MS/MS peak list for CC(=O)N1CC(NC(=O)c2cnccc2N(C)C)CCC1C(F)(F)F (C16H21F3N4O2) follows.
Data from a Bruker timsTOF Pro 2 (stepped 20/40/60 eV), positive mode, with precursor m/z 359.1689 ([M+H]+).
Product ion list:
large (over 30%) at m/z 149.071 / 359.170.
medium (5 to 30%) at m/z 94.066 / 121.076 / 152.069.
small (up to 5%) at m/z 78.034 / 92.050 / 93.053 / 119.061 / 166.098.
CCS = 179.4
